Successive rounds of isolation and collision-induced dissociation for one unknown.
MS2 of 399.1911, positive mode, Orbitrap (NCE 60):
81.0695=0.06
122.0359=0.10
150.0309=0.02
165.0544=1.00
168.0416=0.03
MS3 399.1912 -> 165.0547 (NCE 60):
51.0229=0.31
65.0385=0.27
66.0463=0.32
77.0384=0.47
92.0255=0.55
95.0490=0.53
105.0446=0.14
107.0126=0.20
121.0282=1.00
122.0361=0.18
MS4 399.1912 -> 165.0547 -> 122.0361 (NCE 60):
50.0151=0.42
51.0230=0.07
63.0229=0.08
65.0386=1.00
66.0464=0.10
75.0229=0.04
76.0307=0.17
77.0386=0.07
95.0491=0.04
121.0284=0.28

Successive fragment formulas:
C22H27N2O5+ -(C13H18N2O2)-> C9H9O3+ -(C2H3O)-> C7H6O2+
Anyone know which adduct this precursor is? [M+H]+
What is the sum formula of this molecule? C22H26N2O5
2D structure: COc1cccc(C(=O)NC2CCCC(OC(=O)Nc3ccccc3)C2)c1OC
